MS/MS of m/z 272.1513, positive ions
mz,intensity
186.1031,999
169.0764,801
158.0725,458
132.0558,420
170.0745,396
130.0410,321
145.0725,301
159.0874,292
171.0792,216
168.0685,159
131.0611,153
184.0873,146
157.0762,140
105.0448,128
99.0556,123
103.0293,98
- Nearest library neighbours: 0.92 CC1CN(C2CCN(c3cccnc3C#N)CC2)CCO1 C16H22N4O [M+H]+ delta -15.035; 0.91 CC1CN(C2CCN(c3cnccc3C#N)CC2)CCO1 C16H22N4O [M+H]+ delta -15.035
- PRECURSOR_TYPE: [M+H]+
- Mass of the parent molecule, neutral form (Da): 271.1433
- Formulas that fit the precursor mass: C11H18FN5O2 (-1.6 ppm), C14H17N5O (+2.6 ppm), C12H22N3O2P (-3.5 ppm), C14H25NS2 (+4.4 ppm), C8H19F2N5O3 (-5.8 ppm); 14 CHNOPSFCl formulas within 10 ppm
- What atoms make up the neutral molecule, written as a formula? C14H17N5O
- What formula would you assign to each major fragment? 186.1031 C11H12N3+; 184.0873 C11H10N3+; 169.0764 C11H9N2+; 168.0685 C11H8N2+; 158.0725 C9H8N3+; 132.0558 C7H6N3+; 131.0611 C8H7N2+; 130.0410 C7H4N3+
- Can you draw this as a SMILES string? N#Cc1ncccc1N1CCCC(N2CCNC2=O)C1
- MS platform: Bruker timsTOF Pro 2
- Energy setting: 40 eV
- CCS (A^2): 158.3
